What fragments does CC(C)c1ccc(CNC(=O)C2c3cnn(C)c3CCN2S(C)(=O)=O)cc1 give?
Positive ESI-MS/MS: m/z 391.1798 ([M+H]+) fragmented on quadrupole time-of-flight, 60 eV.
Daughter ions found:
strong (>30%): 105.070 [C8H9+] 109.076 [C6H9N2+] 133.100 [C10H13+] 136.088 [C7H10N3+]
medium (5-30%): 79.054 [C6H7+] 91.054 [C7H7+] 108.068 [C6H8N2+] 117.070 [C9H9+] 118.076 121.076 [C7H9N2+] 131.086 [C10H11+] 134.071 [C7H8N3+] 135.079 148.112 [C10H14N+] 214.065 [C8H12N3O2S+]
weak (<5%): 77.038 [C6H5+] 80.050 [C5H6N+] 82.065 107.060 [C6H7N2+] 115.054 [C9H7+]
Ion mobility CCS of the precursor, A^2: 202.2
